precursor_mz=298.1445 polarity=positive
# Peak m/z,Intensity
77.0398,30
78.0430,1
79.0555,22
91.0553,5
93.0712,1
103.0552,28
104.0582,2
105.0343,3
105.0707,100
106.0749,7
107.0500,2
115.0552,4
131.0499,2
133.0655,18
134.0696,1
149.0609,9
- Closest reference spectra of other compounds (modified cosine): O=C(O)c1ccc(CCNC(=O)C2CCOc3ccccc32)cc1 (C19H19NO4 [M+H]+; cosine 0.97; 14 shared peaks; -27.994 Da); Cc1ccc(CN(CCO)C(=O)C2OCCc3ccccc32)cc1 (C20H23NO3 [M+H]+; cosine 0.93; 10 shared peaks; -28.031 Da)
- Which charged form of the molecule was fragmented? [M+H]+
- Formulas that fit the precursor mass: C18H19NO3 (+2.5 ppm), C10H23N3O5S (+4.7 ppm), C13H19F4NO2 (+6.8 ppm); 26 CHNOPSFCl formulas within 10 ppm
- What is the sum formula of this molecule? C18H19NO3
- Which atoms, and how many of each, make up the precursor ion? C18H20NO3+
- Main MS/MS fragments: 105.0707 C8H9+, 103.0552 C8H7+, 77.0398 C6H5+
- rdbe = 10
- Deduced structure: c1ccc2c(c1)OCCC2NCc1cccc2c1OCCO2
- MS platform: Bruker timsTOF Pro 2
- Energy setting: 60 eV
- Collision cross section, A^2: 242.4
